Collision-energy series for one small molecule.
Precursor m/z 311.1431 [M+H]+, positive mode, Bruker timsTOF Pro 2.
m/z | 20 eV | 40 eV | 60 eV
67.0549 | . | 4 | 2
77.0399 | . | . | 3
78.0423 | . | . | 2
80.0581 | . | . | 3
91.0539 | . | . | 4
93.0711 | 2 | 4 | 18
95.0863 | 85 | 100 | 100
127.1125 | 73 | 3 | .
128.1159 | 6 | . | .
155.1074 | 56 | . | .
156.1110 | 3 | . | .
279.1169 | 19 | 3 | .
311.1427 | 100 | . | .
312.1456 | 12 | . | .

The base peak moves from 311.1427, C15H23N2O3S+, at the lowest energy to 95.0863, C7H11+, at the highest.
{"fragments": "279.1169 C14H19N2O2S+; 155.1074 C9H15O2+; 127.1125 C8H15O+; 95.0863 C7H11+; 93.0711 C7H9+", "formula": "C15H22N2O3S", "smiles": "C(=O)(Nc1nc2c(s1)COCC2)C1(CCOC)CCCC1"}
